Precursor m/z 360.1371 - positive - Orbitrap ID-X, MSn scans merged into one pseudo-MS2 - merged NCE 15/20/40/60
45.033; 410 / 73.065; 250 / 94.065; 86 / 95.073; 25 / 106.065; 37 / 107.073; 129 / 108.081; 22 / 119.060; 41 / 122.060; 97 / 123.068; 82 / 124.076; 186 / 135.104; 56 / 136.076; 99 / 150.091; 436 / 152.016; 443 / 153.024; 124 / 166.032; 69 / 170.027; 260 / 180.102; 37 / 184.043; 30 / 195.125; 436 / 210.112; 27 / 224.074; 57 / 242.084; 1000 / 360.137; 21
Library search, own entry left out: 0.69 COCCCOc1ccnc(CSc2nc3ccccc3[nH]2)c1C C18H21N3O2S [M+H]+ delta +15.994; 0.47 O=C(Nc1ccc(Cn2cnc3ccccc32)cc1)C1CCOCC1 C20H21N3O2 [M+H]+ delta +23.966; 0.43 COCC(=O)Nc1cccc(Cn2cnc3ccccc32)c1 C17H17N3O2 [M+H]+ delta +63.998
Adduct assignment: [M+H]+
What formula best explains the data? C18H21N3O3S
Exercise: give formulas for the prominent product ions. 242.084 C11H16NO3S+, 195.125 C11H17NO2+, 170.027 C7H8NO2S+, 152.016 C7H6NOS+, 150.091 C9H12NO+, 124.076 C7H10NO+, 73.065 C4H9O+, 45.033 C2H5O+
Q: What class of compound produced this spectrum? Benzimidazoles / Sulfinylbenzimidazoles
Name: Rabeprazole
Canonical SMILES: COCCCOc1ccnc(C[S+]([O-])c2nc3ccccc3[nH]2)c1C
